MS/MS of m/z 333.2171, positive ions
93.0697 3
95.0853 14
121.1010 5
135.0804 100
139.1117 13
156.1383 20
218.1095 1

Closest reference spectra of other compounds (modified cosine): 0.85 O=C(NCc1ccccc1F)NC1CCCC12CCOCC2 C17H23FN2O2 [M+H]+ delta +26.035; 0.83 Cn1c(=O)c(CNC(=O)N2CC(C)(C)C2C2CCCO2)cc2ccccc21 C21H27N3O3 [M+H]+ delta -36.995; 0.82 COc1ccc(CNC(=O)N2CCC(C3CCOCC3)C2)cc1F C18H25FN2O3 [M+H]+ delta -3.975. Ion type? [M+H]+. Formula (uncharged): C19H28N2O3. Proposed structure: COc1cc(CNC(=O)NC2CCCC23CCOCC3)ccc1C. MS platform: Orbitrap ID-X. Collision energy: NCE 30%.
